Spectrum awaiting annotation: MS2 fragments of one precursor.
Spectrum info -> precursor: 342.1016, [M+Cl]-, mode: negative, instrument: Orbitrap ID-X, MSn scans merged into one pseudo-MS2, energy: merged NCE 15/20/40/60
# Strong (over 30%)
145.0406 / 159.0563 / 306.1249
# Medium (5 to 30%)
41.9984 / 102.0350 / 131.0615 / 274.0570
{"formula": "C18H17N3O2", "smiles": "Cc1ccc(C)c(NC(=O)Cn2cnc3ccccc3c2=O)c1"}
